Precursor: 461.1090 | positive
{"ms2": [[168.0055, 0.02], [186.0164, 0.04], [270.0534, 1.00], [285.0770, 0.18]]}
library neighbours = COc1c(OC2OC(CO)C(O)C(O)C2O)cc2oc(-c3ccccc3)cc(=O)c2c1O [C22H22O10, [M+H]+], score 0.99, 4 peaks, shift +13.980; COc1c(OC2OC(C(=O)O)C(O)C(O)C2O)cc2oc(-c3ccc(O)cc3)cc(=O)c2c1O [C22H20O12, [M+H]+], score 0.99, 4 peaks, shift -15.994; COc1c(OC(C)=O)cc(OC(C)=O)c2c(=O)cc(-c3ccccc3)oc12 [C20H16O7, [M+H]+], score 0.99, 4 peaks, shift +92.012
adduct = [M+H]+
formula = C22H20O11
fragments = 285.0770 C16H13O5+; 270.0534 C15H10O5+
neutral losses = C6H8O6 (an anhydro-hexuronic acid) to 285.0770
np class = Shikimates and Phenylpropanoids; Flavonoids
name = oroxylin A glucuronide
smiles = COc1c(OC2OC(C(=O)O)C(O)C(O)C2O)cc2oc(-c3ccccc3)cc(=O)c2c1O
main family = Lamiaceae
instrument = Orbitrap ID-X
collision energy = NCE 60
